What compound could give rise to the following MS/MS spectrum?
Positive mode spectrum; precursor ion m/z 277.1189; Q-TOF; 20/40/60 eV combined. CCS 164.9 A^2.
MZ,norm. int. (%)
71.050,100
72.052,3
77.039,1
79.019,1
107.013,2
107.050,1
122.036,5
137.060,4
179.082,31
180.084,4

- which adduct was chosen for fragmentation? [M+H]+
- State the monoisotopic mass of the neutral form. 276.1110
- formula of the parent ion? C14H17N2O4+
- Which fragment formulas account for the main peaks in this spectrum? 179.082 C9H11N2O2+, 122.036 C7H6O2+, 71.050 C4H7O+
- m/z 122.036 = C7H6O2+
- The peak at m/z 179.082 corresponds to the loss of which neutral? C5H6O2
- Provide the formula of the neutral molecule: C14H16N2O4
- How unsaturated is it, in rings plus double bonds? 8
- Moieties: methoxy; benzene ring
- Annotated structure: c1(C2CCCO2)nc(-c2cc(OC)cc(OC)c2)no1
